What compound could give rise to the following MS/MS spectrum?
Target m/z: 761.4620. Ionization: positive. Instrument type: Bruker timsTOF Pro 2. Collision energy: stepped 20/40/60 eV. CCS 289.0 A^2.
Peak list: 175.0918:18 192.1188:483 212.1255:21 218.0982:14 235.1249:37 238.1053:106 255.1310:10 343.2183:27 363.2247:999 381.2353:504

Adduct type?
[2M+H]+
Molecule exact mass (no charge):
380.2275
Can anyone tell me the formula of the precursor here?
C42H61F4N4O4+
Key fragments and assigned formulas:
381.2353 C21H31F2N2O2+; 363.2247 C21H29F2N2O+; 192.1188 C12H15FN+
Suggest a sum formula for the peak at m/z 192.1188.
C12H15FN+
Which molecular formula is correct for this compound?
C21H30F2N2O2
Hydrogen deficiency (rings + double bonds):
7
Functional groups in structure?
alcohol, urea, benzene ring, piperidine, aryl fluoride
Proposed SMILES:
CCC1(O)CCC(NC(=O)N2CCC(C(F)c3ccccc3F)CC2)CC1
